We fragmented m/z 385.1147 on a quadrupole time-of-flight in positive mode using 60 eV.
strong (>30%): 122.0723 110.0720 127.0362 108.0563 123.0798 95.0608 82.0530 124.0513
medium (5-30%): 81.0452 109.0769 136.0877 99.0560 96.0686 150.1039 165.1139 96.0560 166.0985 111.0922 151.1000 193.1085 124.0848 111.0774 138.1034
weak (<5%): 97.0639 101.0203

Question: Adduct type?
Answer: [M+H]+
Question: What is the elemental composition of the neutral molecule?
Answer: C16H18F2N4O3S
Question: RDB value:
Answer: 9
Question: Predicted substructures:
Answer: lactam; sulfonamide; benzene ring; pyrazole; aryl fluoride
Question: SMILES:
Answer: Cn1nccc1N1CCCC(NS(=O)(=O)Cc2c(F)cccc2F)C1=O
